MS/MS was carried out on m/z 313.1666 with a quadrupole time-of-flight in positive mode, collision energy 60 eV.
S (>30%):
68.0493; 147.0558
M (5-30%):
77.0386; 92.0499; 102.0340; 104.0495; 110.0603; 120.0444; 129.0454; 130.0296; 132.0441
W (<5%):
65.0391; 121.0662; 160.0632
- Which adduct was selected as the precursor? [M+H]+
- What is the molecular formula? C17H20N4O2
- Which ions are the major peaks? 147.0558 C8H7N2O+, 132.0441 C8H6NO+, 130.0296 C8H4NO+, 129.0454 C8H5N2+, 120.0444 C7H6NO+, 110.0603 C6H8NO+, 92.0499 C6H6N+, 68.0493 C4H6N+
- Structure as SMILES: CCN(Cc1nc2ccccc2c(=O)[nH]1)Cc1c(C)noc1C
